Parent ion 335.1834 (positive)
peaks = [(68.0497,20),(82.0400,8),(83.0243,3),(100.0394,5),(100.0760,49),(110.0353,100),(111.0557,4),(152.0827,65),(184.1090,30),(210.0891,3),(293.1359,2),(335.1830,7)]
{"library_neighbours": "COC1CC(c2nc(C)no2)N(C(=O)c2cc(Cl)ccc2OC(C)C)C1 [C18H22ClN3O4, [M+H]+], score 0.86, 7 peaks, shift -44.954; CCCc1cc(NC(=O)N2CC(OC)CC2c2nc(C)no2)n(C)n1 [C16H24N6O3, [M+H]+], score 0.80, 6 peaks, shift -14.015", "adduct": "[M+H]+", "formula": "C15H22N6O3", "smiles": "COC1CC(c2nc(C)no2)N(C(=O)Nc2ccnn2C(C)C)C1", "instrument": "Bruker timsTOF Pro 2", "collision_energy": "stepped 20/40/60 eV", "ccs": "178.0"}
